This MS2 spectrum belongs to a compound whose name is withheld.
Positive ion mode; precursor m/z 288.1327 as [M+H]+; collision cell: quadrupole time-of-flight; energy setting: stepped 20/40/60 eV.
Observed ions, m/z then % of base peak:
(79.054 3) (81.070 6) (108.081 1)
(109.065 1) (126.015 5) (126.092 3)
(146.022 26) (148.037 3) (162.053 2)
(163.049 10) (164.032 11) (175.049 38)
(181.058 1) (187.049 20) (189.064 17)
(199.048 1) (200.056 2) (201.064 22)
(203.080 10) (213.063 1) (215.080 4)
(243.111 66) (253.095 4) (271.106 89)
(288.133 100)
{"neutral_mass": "287.1245", "precursor_ion": "C13H17F3N3O+", "fragments": "271.106 C13H14F3N2O+; 243.111 C12H14F3N2+; 201.064 C9H8F3N2+; 175.049 C7H6F3N2+; 146.022 C6H3F3N+", "neutral_losses": "H3N (ammonia) to 271.106, CH3NO (formamide (or NH3 + CO)) to 243.111", "formula": "C13H16F3N3O", "rdbe": "6", "groups": "amide; aniline nitrogen; pyridine; piperidine; trifluoromethyl", "smiles": "CC1CCC(C(N)=O)CN1c1cc(C(F)(F)F)ccn1"}
